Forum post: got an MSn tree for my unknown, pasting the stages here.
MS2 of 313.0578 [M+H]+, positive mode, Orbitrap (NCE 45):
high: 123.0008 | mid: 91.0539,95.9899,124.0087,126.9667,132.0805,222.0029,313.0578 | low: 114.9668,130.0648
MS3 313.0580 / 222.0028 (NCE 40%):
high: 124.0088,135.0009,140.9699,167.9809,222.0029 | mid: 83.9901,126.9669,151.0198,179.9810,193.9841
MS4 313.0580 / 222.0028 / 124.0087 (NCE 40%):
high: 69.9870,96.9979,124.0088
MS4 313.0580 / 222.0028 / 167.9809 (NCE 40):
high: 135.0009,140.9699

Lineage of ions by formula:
C15H13N4S2+, minus C7H7 gives C8H6N4S2+, minus C2H2N2 gives C6H4N2S2+
{"formula": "C15H12N4S2", "smiles": "C(Cc1ccccc1)c1nnc2sc(-c3cccs3)nn12"}
